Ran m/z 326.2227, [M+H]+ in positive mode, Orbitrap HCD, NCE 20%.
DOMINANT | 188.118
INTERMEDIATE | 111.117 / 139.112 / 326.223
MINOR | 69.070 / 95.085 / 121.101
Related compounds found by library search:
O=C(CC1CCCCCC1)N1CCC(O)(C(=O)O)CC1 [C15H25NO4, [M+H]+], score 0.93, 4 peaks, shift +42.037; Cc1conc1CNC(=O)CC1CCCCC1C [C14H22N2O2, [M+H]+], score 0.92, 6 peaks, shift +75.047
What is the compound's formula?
C20H27N3O
Which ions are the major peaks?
188.118 C11H14N3+, 139.112 C9H15O+, 121.101 C9H13+, 111.117 C8H15+, 95.085 C7H11+
Output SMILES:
C(C(=O)N1CCC(C#N)(c2ccccn2)CC1)C1CCCCC1C
